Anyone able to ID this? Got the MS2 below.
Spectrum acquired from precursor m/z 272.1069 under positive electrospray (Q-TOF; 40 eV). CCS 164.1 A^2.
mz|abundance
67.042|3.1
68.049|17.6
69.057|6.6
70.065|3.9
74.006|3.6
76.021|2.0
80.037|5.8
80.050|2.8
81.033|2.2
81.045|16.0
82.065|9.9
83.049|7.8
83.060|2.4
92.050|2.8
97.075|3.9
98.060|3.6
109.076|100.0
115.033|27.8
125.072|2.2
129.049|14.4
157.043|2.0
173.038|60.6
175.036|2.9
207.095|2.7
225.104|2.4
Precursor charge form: [M+H]+
Give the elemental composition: C11H17N3O3S
Compound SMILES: CCn1cc(S(=O)(=O)NC2C3COCC32)nc1C
Compound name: 1-ethyl-2-methyl-N-[(1R,5S,6R)-3-oxabicyclo[3.1.0]hexan-6-yl]-1H-imidazole-4-sulfonamide
